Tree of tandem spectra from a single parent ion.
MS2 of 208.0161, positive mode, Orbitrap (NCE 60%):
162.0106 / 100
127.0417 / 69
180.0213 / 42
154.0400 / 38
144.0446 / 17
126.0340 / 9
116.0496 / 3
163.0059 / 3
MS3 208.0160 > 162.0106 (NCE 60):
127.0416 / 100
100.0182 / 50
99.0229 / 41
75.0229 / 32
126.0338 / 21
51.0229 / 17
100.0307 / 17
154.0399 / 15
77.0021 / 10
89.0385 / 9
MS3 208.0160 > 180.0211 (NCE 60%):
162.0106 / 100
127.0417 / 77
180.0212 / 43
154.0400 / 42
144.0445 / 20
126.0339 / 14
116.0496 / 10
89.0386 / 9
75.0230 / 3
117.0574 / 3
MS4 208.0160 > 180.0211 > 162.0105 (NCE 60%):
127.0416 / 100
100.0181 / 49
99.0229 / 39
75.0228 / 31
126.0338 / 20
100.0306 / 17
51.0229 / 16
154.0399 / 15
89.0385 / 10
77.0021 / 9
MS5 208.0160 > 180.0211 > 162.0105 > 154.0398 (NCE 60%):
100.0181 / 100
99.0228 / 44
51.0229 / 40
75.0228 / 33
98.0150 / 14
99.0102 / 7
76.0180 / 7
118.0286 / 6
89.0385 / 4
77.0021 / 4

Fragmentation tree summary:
C10H7ClNO2+ -(CH2O2)-> C9H5ClN+
C10H7ClNO2+ -(CO)-> C9H7ClNO+ -(H2O)-> C9H5ClN+
{"adduct": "[M+H]+", "formula": "C10H6ClNO2", "smiles": "O=C(O)c1nc2ccccc2cc1Cl"}
